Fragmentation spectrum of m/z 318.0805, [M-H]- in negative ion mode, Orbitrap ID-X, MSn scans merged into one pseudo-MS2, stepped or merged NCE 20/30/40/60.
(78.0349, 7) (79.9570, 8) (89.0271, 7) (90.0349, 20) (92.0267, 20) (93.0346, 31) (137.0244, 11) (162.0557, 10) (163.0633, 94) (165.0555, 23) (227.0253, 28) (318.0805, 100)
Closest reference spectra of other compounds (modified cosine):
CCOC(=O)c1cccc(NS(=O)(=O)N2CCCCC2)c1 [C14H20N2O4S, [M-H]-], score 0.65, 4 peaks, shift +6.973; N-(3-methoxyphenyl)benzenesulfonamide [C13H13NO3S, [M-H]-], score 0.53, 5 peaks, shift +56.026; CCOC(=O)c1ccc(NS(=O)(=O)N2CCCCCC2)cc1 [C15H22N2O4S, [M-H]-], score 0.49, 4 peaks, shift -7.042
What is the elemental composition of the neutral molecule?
C16H17NO4S
Determine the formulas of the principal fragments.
227.0253 C9H9NO4S-, 163.0633 C9H9NO2-, 93.0346 C6H5O-, 92.0267 C6H4O-, 90.0349 C6H4N-
Degree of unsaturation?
9
Identify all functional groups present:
ester, aniline nitrogen, sulfonamide, benzene ring
Proposed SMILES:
c1cc(NS(=O)(=O)Cc2ccccc2)cc(C(=O)OCC)c1
